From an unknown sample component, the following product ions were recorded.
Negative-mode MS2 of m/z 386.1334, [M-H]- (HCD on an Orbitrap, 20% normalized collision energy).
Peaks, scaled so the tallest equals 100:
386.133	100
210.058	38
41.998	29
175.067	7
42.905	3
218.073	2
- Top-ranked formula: C20H22FN3O2S
- Structure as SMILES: Cn1nc(-c2ccc(F)cc2)cc1C(=O)NCCC(CCO)c1cccs1
